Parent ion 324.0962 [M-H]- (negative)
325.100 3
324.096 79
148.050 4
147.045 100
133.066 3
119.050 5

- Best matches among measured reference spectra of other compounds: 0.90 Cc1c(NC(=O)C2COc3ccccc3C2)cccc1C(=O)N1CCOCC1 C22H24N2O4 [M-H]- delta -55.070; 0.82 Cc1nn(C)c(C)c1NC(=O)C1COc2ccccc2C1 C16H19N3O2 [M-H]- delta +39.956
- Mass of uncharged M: 325.1038
- Formula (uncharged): C15H14F3N3O2
- Calculated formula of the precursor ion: C15H13F3N3O2-
- Which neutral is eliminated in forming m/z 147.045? C6H6F3N3
- Annotated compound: N-[1-(2,2,2-trifluoroethyl)-1H-pyrazol-4-yl]-3,4-dihydro-2H-1-benzopyran-3-carboxamide
- Which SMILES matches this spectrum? O=C(Nc1cnn(CC(F)(F)F)c1)C1COc2ccccc2C1
- Instrument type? Bruker timsTOF Pro 2
- Energy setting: 20 eV
- CCS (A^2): 186.4
